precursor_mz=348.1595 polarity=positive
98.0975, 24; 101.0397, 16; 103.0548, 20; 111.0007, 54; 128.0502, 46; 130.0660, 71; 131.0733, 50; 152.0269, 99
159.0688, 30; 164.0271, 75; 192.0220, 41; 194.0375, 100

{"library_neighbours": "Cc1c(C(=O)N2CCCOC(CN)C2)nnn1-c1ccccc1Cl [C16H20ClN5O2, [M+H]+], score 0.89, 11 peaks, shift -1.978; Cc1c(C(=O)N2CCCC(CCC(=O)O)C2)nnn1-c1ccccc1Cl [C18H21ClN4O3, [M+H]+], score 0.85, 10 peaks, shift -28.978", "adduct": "[M+H]+", "formula": "C17H22ClN5O", "fragments": "111.0007 C6H4Cl+, 98.0975 C6H12N+", "rdbe": "9", "smiles": "CNCC1CCN(C(=O)c2nnn(-c3ccccc3Cl)c2C)CC1", "instrument": "Bruker timsTOF Pro 2", "collision_energy": "60 eV", "ccs": "182.7"}
